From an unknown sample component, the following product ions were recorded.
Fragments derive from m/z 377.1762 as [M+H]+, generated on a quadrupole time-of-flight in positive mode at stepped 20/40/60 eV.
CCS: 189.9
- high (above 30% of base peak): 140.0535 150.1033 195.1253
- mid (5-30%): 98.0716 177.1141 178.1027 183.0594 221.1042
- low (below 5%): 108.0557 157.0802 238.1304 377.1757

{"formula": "C17H24N6O2S", "groups": "lactam, urea, pyrazole, thiazole", "smiles": "Cc1csc(C(C)(C)NC(=O)NC2CCCN(c3ccn(C)n3)C2=O)n1"}
